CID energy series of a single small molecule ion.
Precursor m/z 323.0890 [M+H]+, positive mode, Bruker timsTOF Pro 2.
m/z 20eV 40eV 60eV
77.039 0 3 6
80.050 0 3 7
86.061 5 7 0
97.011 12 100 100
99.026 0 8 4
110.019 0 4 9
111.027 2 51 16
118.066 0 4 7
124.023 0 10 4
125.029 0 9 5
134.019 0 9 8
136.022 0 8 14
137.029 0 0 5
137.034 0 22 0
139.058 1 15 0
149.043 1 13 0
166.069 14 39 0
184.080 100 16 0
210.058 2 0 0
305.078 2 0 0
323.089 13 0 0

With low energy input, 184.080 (C9H14NOS+) is the prominent product ion; with high energy input, 97.011 (C5H5S+) is.
Question: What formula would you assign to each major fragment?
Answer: 184.080 C9H14NOS+; 166.069 C9H12NS+; 149.043 C9H9S+; 139.058 C8H11S+; 136.022 C7H6NS+; 124.023 C6H6NS+; 111.027 C6H7S+; 97.011 C5H5S+
Question: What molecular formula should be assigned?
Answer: C15H18N2O2S2
Question: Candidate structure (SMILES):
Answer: CC1CN(C(=O)NCc2ccsc2)CC(c2ccsc2)O1
